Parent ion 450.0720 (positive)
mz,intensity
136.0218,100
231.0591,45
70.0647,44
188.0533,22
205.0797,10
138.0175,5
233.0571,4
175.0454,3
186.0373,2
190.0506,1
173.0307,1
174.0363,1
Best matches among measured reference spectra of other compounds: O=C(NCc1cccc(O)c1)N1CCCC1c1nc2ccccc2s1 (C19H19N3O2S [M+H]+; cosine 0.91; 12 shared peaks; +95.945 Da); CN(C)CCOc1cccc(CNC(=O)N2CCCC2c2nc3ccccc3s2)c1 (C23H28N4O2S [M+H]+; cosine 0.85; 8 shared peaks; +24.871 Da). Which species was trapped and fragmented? [M+H]+. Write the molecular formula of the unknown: C20H20ClN3O3S2. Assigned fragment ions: 231.0591 C12H11N2OS+; 205.0797 C11H13N2S+; 188.0533 C11H10NS+; 136.0218 C7H6NS+; 70.0647 C4H8N+. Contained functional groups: sulfone, urea, benzene ring, pyrrolidine, thiazole, aryl chloride. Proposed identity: 2-(1,3-benzothiazol-2-yl)-N-[(3-chloro-4-methanesulfonylphenyl)methyl]pyrrolidine-1-carboxamide. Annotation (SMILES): CS(=O)(=O)c1ccc(CNC(=O)N2CCCC2c2nc3ccccc3s2)cc1Cl. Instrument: Bruker timsTOF Pro 2. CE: 40 eV. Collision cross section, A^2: 191.9.
